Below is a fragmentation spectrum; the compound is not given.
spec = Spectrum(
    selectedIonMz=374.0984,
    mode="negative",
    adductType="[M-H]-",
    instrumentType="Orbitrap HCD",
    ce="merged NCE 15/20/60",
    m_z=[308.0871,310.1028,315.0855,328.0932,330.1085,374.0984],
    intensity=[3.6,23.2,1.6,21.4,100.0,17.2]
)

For [M-H]- the neutral molecule weighs 374.0984 + 1.0073 = 375.1057.
Accurate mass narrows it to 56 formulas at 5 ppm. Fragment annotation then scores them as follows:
C11H18N7O6P +0.2 ppm, 100%
C12H18ClN7O5 -0.3 ppm, 100%
C12H17F4N3O6 +0.9 ppm, 100%
C9H18F5N3O7 -2.2 ppm, 100%
C23H15F2NO2 -3.8 ppm, 100%
Fragment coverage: C23H15F2NO2 equals C11H18N7O6P. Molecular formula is C23H15F2NO2 (-3.8 ppm, RDBE 16).
Which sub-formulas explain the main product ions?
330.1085 C22H14F2N-, loss of carbon dioxide (CO2)
328.0932 C22H12F2N-, loss of formic acid (or H2O + CO) (CH2O2)
310.1028 C22H13FN-, loss of CHFO2
308.0871 C22H11FN-, loss of CH3FO2
Substructures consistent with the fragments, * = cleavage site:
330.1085 *c1c(C)c(-c2ccc(-c3ccccc3F)cc2)nc2ccc(F)cc12
328.0932 *c1c(C)c(-c2ccc(-c3ccccc3F)cc2)nc2ccc(F)cc12
Which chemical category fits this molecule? Organoheterocyclic compounds > Quinolines and derivatives > Phenylquinolines
Matched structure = Brequinar, C23H15F2NO2, Cc1c(-c2ccc(-c3ccccc3F)cc2)nc2ccc(F)cc2c1C(=O)O
